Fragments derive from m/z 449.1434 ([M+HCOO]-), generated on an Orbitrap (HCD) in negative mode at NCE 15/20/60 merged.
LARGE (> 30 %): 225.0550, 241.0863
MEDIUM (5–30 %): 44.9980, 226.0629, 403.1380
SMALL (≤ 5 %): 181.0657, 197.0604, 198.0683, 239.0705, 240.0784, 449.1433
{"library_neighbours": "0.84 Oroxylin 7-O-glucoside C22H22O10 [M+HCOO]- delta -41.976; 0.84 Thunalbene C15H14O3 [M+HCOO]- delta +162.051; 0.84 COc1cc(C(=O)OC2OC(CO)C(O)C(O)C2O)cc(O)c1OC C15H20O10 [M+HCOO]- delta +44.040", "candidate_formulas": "C14H29FN2O6S2 (+0.2 ppm), C17H20N6O6 (+1.9 ppm), C16H15F3N10 (+4.6 ppm), C21H24O8 (-4.8 ppm); 80 CHNOPSFCl formulas within 5 ppm", "formula": "C21H24O8", "neutral_losses": "CH2O2 (formic acid from the adduct) to 403.1380", "class": "Stilbene glycosides", "np_class": "Shikimates and Phenylpropanoids; Stilbenoids; Monomeric stilbenes", "groups": "phenol; alcohol; methoxy; glycoside; benzene ring", "smiles": "COc1cc(O)cc(C=Cc2ccc(OC3OC(CO)C(O)C(O)C3O)cc2)c1", "name": "Pinostilbenoside", "main_genus": "Pinus"}
